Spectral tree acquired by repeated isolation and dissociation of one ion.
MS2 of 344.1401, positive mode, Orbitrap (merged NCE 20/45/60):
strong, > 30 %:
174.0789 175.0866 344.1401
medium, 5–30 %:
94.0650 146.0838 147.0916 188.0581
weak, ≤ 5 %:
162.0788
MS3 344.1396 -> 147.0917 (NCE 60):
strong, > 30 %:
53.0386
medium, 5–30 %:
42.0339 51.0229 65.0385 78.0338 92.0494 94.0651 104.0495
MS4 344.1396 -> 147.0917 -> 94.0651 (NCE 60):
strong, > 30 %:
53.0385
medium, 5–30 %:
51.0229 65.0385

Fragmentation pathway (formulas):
C18H19FN3O3+ -(C9H8FNO3)-> C9H11N2+ -(C3H3N)-> C6H8N+
What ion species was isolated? [M+H]+. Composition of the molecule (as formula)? C18H18FN3O3. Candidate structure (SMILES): Cn1cc(-c2ccco2)nc1CCNC(=O)COc1ccc(F)cc1.
